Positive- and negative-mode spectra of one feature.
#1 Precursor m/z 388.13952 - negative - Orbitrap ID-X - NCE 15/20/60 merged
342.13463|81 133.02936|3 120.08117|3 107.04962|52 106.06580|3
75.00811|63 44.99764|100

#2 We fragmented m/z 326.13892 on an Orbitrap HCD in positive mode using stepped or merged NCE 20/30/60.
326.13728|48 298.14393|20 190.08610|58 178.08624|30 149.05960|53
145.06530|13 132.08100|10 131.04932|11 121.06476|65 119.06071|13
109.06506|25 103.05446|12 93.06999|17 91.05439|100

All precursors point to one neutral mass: 343.1413 from 388.13952 as [M+HCOO]-; 343.1422 from 326.13892 as [M+H-H2O]+.
1. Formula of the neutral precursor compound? C19H21NO5
2. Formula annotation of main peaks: from the [M+HCOO]- precursor, 342.13463 C19H20NO5-, 107.04962 C7H7O-, 44.99764 CHO2-
3. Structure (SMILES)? Cc1ccccc1OCC(=O)NCC(C)(O)c1ccc2c(c1)OCO2
